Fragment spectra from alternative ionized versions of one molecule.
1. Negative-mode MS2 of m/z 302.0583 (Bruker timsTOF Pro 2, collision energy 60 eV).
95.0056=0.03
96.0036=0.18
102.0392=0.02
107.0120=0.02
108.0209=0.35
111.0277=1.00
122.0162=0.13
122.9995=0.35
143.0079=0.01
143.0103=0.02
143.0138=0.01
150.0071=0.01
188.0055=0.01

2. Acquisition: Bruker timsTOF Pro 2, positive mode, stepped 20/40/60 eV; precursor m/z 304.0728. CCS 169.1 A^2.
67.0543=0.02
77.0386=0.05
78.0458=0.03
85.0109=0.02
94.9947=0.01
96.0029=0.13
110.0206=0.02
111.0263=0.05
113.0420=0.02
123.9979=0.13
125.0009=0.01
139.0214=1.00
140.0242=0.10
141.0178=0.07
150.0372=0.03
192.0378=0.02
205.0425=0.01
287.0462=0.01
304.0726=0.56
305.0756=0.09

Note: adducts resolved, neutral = 303.0656 from 302.0583 as [M-H]-; 303.0655 from 304.0728 as [M+H]+.
So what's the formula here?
C12H12F3N3OS
Fragment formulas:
from the [M+H]+ precursor, 139.0214 C7H7OS+; 111.0263 C6H7S+
Common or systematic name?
5-ethyl-N-[1-(2,2,2-trifluoroethyl)-1H-pyrazol-4-yl]thiophene-2-carboxamide
Q: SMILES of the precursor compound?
CCc1ccc(C(=O)Nc2cnn(CC(F)(F)F)c2)s1
